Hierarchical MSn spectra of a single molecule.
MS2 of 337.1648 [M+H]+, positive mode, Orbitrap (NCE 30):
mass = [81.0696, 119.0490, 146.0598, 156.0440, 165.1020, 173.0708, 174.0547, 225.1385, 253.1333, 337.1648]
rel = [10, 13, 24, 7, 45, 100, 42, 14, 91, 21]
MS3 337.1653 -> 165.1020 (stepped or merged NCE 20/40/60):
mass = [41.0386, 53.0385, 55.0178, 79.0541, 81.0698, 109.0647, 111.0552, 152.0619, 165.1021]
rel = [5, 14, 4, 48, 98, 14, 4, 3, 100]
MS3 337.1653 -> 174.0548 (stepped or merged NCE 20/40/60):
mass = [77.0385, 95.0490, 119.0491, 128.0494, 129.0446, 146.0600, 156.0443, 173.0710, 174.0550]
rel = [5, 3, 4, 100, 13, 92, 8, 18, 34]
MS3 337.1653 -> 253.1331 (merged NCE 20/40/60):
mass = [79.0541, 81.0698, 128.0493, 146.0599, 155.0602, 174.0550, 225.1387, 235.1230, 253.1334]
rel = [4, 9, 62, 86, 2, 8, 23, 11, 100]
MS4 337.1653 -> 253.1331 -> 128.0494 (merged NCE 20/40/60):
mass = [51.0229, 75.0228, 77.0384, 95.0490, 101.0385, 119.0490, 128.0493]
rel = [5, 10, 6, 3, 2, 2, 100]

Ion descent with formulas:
C19H21N4O2+ -(C10H8N2O)-> C9H13N2O+
C19H21N4O2+ -(C3H4N2O)-> C16H17N2O+ -(C7H11NO)-> C9H6N+
Which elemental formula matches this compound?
C19H20N4O2
Inferred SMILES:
o1nc(C)nc1C1(NC(=O)c2ccc3ccccc3n2)CCCCC1
